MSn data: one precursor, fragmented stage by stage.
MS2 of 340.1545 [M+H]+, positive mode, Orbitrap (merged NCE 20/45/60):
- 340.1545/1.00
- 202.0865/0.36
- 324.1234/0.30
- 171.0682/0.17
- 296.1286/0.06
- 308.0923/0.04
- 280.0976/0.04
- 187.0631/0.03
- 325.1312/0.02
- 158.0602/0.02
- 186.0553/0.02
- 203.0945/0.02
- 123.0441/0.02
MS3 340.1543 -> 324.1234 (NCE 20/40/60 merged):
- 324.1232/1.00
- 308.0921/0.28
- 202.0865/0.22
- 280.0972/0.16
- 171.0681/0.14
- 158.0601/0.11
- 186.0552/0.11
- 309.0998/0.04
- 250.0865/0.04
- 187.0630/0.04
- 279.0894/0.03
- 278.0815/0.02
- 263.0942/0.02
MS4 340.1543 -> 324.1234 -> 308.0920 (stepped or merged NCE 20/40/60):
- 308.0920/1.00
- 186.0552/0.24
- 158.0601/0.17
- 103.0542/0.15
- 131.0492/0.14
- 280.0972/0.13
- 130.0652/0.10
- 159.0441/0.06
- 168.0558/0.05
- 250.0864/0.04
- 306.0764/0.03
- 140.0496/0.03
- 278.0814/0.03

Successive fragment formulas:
C20H22NO4+ -(CH4)-> C19H18NO4+ -(CH4)-> C18H14NO4+
Formula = C20H21NO4
Smiles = COc1ccc(Cc2nccc3cc(OC)c(OC)cc23)cc1OC
Name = papaverine
Main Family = Papaveraceae
